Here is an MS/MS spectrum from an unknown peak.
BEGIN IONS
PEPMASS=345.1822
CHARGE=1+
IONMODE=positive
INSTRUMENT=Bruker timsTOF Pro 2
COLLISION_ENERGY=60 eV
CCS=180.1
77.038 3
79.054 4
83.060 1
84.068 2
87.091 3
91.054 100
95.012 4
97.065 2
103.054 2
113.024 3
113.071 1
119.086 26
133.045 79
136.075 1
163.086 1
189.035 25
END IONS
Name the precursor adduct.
[M+H]+
Neutral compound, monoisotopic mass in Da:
344.1736
Which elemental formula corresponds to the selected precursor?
C19H25N2O4+
Formula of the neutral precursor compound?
C19H24N2O4
Q: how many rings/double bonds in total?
9
Which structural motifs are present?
carboxylic acid; amide; benzene ring; piperazine
Which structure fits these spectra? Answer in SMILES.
CC(C)(C(=O)N1CCN(C(=O)C2(C(=O)O)CC2)CC1)c1ccccc1
